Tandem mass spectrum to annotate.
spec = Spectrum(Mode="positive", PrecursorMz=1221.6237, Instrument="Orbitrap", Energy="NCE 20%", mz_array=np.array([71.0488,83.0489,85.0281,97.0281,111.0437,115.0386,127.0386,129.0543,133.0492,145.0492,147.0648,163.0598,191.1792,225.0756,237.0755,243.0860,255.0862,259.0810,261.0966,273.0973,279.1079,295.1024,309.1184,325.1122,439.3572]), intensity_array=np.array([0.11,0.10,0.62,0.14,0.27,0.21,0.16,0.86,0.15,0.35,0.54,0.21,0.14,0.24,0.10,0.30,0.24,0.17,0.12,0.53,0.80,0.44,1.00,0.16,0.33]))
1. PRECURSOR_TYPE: [M+H]+
2. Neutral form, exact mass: 1220.6190
3. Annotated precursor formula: C59H97O26+
4. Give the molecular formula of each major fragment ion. 309.1184 C12H21O9+; 279.1079 C11H19O8+; 147.0648 C6H11O4+; 129.0543 C6H9O3+; 85.0281 C4H5O2+
5. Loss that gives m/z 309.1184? C47H76O17
6. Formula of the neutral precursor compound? C59H96O26
7. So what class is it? Lipids and lipid-like molecules / Prenol lipids
8. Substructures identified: ester; alcohol; glycoside
9. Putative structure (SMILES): CC1OC(OC2C(CO)OC(OCC3OC(OC(=O)C45CCC(C)(C)CC4C4=CCC6C7(C)CCC(OC8OCC(O)C(O)C8OC8OC(CO)C(O)C(O)C8O)C(C)(C)C7CCC6(C)C4(C)CC5)C(O)C(O)C3O)C(O)C2O)C(O)C(O)C1O
10. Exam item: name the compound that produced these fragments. Ciwujianoside A1
